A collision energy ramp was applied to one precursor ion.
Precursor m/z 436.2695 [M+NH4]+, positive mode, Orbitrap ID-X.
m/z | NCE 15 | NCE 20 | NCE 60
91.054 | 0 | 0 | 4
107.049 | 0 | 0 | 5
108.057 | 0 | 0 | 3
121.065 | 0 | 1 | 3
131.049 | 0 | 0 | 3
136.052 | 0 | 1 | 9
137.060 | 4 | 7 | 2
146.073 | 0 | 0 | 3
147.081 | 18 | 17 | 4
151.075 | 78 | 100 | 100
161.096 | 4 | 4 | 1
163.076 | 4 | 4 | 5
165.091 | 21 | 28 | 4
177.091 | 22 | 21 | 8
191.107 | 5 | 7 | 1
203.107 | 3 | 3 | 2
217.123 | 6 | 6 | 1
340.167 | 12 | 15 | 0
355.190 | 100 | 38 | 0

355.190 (C22H27O4+) is most intense at low collision energy but is overtaken by 151.075 (C9H11O2+) at high collision energy.
For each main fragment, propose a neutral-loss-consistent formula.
355.190 C22H27O4+, 340.167 C21H24O4+, 177.091 C11H13O2+, 165.091 C10H13O2+, 151.075 C9H11O2+, 147.081 C10H11O+
Identify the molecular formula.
C24H34O6
Identify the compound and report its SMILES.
COCC(Cc1ccc(OC)c(OC)c1)C(COC)Cc1ccc(OC)c(OC)c1
Known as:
Phyllanthin
